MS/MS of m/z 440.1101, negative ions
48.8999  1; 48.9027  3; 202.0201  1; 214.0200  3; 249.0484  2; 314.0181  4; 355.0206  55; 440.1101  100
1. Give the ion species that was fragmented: [M-H]-
2. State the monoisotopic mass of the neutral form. 441.1181
3. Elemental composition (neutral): C22H23N3O3S2
4. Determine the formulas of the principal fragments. 355.0206 C17H11N2O3S2-; 314.0181 C15H10N2O2S2-; 214.0200 C11H6N2OS-
5. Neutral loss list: C5H11N (piperidine) to 355.0206
6. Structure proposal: O=C(CSc1nc(-c2ccccc2)[nH]c1S(=O)(=O)c1ccccc1)N1CCCCC1
7. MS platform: Orbitrap ID-X
8. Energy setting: NCE 20%
